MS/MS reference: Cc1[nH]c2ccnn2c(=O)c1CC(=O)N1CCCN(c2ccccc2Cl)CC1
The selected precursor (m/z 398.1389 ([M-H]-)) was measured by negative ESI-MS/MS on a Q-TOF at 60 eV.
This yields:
106.041 4
131.038 7
132.046 17
132.057 6
160.052 100
187.039 4
188.046 16
CCS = 187.1
